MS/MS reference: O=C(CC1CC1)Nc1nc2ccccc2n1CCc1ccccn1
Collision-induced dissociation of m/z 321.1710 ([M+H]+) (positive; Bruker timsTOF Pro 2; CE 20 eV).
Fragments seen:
# large [>30%]
216.1137, 106.0660
# medium [5-30%]
321.1721, 265.1095, 160.0512
# small [<5%]
134.0721
